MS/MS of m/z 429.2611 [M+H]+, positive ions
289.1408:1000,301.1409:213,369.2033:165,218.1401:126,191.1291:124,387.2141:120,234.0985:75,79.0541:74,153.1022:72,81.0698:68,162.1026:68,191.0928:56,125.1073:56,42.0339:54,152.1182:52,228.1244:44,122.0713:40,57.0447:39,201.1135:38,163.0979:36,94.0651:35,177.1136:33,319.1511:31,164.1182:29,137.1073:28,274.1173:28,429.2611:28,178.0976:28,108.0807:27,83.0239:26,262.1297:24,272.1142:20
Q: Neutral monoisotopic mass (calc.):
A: 428.2536
Q: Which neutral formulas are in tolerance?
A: C22H32N6O3 (+0.5 ppm), C18H37FN2O8 (+1.0 ppm), C16H33N10O2P (+3.0 ppm), C20H42FO4PS (+3.0 ppm), C13H37N10O2PS (-4.9 ppm); 39 CHNOPSFCl formulas within 5 ppm
Q: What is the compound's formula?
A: C22H32N6O3
Q: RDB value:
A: 10
Q: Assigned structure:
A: CCc1cc(CC)n(-c2nc3c(c(=O)n(CC(=O)C(C)(C)C)c(=O)n3C)n2C(C)C)n1
Q: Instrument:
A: Orbitrap ID-X, MSn scans merged into one pseudo-MS2
Q: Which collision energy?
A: NCE 20/30/40/60 merged
